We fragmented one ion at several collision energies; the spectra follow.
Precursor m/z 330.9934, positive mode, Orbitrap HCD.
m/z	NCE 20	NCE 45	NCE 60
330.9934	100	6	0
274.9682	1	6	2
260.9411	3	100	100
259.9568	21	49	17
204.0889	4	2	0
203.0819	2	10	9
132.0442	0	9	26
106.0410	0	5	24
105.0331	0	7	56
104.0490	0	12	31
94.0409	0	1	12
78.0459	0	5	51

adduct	[M+H]+
fragments	203.0819 C11H11N2O2+; 106.0410 C7H6O+; 105.0331 C7H5O+; 78.0459 C6H6+
formula	C11H11IN2O2
smiles	CCc1nnc(-c2ccc(OC)c(I)c2)o1
